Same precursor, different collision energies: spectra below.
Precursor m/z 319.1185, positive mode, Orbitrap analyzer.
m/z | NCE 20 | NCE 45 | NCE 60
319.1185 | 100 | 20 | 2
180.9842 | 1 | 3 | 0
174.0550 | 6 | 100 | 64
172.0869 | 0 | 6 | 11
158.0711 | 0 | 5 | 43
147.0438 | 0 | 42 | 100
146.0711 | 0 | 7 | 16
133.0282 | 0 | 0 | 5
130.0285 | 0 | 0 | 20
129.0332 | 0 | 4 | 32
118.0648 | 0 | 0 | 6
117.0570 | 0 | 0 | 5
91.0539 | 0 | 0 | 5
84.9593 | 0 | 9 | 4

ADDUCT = [M+H]+
FORMULA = C18H14N4O2
SMILES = C1(=O)c2ccccc2C(=O)N1CCn1ccc(-c2cccnc2)n1
